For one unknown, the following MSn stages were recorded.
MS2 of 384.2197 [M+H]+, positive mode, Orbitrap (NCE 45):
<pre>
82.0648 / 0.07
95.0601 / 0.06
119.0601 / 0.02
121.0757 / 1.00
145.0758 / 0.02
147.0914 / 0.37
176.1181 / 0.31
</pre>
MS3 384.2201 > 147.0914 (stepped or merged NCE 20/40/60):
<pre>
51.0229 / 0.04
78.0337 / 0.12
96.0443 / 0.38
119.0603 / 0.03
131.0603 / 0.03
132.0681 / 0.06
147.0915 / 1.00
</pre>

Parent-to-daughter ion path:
C21H27FN5O+ -(C12H16FN3O)-> C9H11N2+
1. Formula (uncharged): C21H26FN5O
2. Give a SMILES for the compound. CN1CCCN(C(=O)CN2CCN(c3ccccn3)CC2)c2ccc(F)cc21
